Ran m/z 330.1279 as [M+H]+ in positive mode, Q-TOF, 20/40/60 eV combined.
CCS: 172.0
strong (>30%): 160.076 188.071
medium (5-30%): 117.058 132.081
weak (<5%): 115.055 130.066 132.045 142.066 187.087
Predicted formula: C17H19N3O2S
Enter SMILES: c1nc(C(C)NC(=O)c2ccccc2N2CCCC2=O)sc1C
